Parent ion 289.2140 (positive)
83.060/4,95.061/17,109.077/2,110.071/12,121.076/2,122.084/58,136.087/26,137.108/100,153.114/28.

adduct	[M+H]+
formula	C15H24N6
fragments	153.114 C7H13N4+, 137.108 C8H13N2+, 136.087 C7H10N3+, 122.084 C7H10N2+, 110.071 C5H8N3+, 95.061 C5H7N2+, 83.060 C4H7N2+
smiles	Cc1nc2n(n1)CC(NCc1c[nH]nc1C(C)(C)C)CC2
instrument	Bruker timsTOF Pro 2
collision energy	40 eV
ccs	168.1
